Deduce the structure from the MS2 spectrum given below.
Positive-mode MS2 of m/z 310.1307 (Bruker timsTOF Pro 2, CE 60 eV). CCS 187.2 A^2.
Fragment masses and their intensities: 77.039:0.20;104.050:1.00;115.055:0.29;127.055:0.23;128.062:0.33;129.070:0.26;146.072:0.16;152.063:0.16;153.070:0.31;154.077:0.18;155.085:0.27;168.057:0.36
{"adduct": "[M+H]+", "formula": "C16H15N5O2", "smiles": "Cc1cccc(Oc2ccc(NC(=O)Cn3cnnn3)cc2)c1", "name": "N-[4-(3-methylphenoxy)phenyl]-2-(1H-1,2,3,4-tetrazol-1-yl)acetamide"}
